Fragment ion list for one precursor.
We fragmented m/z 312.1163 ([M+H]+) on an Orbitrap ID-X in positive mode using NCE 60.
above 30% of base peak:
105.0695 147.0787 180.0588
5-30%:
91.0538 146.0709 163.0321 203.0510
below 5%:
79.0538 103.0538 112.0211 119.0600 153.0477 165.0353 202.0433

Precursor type [M+H]+; M(neutral) = 312.1163 - 1.0073 = 311.1090 Da.
Of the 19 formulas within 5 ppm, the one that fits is C17H17N3OS (-0.7 ppm, RDBE 11).
What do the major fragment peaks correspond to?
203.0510 C10H9N3S+, loss of C7H9O
180.0588 C8H10N3S+, loss of C9H8O
163.0321 C8H7N2S+, loss of C9H11NO
105.0695 C8H9+, loss of C9H9N3OS
91.0538 C7H7+, loss of C10H11N3OS; benzyl/tropylium
Observed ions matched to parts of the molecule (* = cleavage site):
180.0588 *Nc1cc(-c2ccn[nH]2)sc1C
163.0321 *c1cc(-c2ccn[nH]2)sc1C
105.0695 *CCc1ccccc1
91.0538 *Cc1ccccc1
Answer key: N-[2-METHYL-5-(1H-PYRAZOL-5-YL)THIOPHEN-3-YL]-3-PHENYLPROPANAMIDE (C17H17N3OS); SMILES c1(NC(=O)CCc2ccccc2)cc(-c2ccn[nH]2)sc1C
